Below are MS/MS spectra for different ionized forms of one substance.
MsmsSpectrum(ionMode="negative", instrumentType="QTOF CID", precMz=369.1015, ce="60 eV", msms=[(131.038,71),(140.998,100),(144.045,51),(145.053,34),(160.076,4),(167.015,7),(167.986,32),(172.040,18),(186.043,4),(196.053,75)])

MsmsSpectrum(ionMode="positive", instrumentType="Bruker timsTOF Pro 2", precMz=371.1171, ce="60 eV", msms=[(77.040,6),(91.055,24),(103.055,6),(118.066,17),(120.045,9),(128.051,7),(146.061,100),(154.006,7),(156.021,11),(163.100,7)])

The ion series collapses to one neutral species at 370.1088 from 369.1015 as [M-H]-, 370.1098 from 371.1171 as [M+H]+.
{"formula": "C20H19ClN2O3", "fragments": "from the [M-H]- precursor, 196.053 C10H11ClNO-, 172.040 C10H6NO2-, 167.986 C7H3ClNO2-, 144.045 C9H6NO-, 140.998 C9HO2-", "smiles": "CCC1CN(C(=O)Cc2ccc3c(c2)NC(=O)C3)c2cccc(Cl)c2O1"}
